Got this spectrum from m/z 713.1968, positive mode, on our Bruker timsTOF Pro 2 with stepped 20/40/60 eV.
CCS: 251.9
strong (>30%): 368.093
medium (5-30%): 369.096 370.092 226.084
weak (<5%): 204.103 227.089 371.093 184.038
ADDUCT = [2M+Na]+
FORMULA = C18H19NO4S
PRECURSOR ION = C36H38N2NaO8S2+
GROUPS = amide; sulfone; benzene ring
SMILES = c1cccc(CS(=O)(=O)c2ccccc2)c1NC(=O)C1CCCO1
NAME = N-{2-[(benzenesulfonyl)methyl]phenyl}oxolane-2-carboxamide
